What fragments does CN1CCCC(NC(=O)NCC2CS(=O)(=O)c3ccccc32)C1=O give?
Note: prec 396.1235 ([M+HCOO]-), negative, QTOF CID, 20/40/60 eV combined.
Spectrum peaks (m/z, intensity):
103.054 (7, C8H7-), 115.055 (4, C9H7-), 132.082 (19, C9H10N-), 167.016 (7, C8H7O2S-), 170.093 (17, C7H12N3O2-), 179.017 (100, C9H7O2S-), 196.044 (8, C9H10NO2S-), 286.156 (8, C16H20N3O2-), 350.117 (56, C16H20N3O4S-), 396.123 (7)
Collision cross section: 202.7
